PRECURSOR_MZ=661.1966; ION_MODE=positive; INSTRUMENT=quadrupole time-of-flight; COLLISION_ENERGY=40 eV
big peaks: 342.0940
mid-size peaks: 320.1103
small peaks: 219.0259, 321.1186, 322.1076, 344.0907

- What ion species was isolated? [2M+Na]+
- What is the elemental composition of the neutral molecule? C17H18FNO2S
